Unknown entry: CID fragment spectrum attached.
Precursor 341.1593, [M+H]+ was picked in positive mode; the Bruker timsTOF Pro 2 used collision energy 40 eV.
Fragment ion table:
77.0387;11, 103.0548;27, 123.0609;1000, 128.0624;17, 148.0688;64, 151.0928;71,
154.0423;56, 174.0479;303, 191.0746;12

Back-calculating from [M+H]+, 341.1593 - 1.0073 yields a neutral mass of 340.1520 Da.
formula_candidates=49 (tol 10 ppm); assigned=C16H19F3N4O; error=+2.7 ppm; rdbe=8
Assigned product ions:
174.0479 C6H6F2N3O+, loss of C10H14FN
154.0423 C6H5FN3O+, loss of C10H15F2N
148.0688 C5H8F2N3+, loss of C11H12FNO
123.0609 C8H8F+, loss of C8H12F2N4O
Thus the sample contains 3-[1-(2,2-difluoroethyl)-1H-pyrazol-3-yl]-1-[1-(4-fluoro-2-methylphenyl)propan-2-yl]urea (C16H19F3N4O), drawn as C(c1ccc(F)cc1C)C(C)NC(=O)Nc1ccn(CC(F)F)n1.
Remember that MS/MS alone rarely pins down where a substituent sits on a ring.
